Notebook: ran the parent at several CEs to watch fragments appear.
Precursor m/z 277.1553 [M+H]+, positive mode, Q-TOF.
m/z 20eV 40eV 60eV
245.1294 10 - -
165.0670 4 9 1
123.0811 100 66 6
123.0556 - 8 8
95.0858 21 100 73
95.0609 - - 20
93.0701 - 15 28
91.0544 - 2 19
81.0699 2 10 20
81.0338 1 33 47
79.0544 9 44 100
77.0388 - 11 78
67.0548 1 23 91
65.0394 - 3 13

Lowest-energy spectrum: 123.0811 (C8H11O+) on top. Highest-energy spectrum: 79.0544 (C6H7+) on top.
1. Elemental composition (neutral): C15H20N2O3
2. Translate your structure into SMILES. COC(=O)c1[nH]c(C)cc1NC(=O)C1C2CCCCC21
